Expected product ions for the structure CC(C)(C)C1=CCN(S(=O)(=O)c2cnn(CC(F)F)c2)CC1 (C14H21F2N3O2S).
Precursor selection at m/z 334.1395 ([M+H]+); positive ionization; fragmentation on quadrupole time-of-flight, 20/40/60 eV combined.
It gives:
MZ=92.031|INT=0.152, MZ=195.005|INT=1.000 C5H5F2N2O2S+, MZ=224.031|INT=0.479, MZ=334.141|INT=0.058 C14H22F2N3O2S+
Collision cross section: 176.1
